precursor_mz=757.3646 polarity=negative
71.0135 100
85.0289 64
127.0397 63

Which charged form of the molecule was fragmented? [M+HCOO]-. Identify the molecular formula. C36H56O14. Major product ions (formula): 127.0397 C6H7O3-, 85.0289 C4H5O2-, 71.0135 C3H3O2-. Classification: Steroids and steroid derivatives / Steroid lactones. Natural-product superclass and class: Terpenoids > Steroids > Cardenolides. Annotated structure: COC1C(O)C(OC2CC(O)C3(C)C(CCC4C3CCC3(C)C(C5=CC(=O)OC5)CCC43O)C2)OC(C)C1OC1OC(CO)C(O)C(O)C1O. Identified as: Acobioside a. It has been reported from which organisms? Acokanthera oblongifolia. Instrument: Orbitrap ID-X. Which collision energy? 60% (normalized).
